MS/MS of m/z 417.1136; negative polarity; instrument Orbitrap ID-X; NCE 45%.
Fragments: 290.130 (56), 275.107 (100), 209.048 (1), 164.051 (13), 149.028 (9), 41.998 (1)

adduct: [M-H]-
formula: C20H20ClFN4O3
smiles: COc1ccc(F)c2[nH]c(C(=O)NC3CCN(C(=O)c4cc(Cl)c[nH]4)CC3)cc12
